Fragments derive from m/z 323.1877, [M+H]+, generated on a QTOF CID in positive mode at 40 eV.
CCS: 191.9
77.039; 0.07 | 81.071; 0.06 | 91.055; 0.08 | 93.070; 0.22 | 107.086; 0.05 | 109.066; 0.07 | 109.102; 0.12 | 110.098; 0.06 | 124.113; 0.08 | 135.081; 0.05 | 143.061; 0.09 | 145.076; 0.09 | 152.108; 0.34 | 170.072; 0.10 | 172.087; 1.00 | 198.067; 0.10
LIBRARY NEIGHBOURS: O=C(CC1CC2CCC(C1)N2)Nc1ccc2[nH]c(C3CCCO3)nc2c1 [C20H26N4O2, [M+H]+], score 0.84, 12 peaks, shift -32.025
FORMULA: C19H22N4O
DIAGNOSTIC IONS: 77.039 = phenyl
SMILES: O=C(CC1CC2CCC(C1)N2)Nc1cnc(-c2ccccc2)nc1
NAME: 2-{8-azabicyclo[3.2.1]octan-3-yl}-N-(2-phenylpyrimidin-5-yl)acetamide
